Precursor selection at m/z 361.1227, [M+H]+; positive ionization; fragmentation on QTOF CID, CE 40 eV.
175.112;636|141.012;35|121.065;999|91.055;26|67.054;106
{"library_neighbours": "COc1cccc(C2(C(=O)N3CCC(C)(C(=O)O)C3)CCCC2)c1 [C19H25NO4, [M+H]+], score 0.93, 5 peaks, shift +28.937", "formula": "C18H20N2O4S", "rdbe": "10", "groups": "carboxylic acid, amide, methoxy, benzene ring, thiazole", "smiles": "COc1cccc(C2(C(=O)NCc3nc(C(=O)O)cs3)CCCC2)c1", "name": "2-({[1-(3-methoxyphenyl)cyclopentyl]formamido}methyl)-1,3-thiazole-4-carboxylic acid"}
